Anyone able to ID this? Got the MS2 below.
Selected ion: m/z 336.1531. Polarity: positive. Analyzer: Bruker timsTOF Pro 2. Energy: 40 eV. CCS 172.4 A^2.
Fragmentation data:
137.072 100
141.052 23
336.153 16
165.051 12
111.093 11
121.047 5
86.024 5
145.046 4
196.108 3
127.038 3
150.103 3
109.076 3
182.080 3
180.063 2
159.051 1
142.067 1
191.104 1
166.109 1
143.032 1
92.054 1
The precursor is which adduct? [M+H]+. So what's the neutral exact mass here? 335.1445. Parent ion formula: C17H20F2N3O2+. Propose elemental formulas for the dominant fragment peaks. 196.108 C9H14N3O2+; 165.051 C10H7F2+; 141.052 C8H7F2+; 111.093 C6H11N2+; 86.024 C3H4NO2+. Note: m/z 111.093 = C6H11N2+. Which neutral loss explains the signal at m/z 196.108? C8H6F2. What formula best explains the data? C17H19F2N3O2. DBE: 9. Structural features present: amide; alcohol; benzene ring; pyrrolidine; pyrazole; aryl fluoride. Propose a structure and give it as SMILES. C1C(O)CN(C(=O)c2c(C)nn(C)c2C)C1c1cc(F)ccc1F.
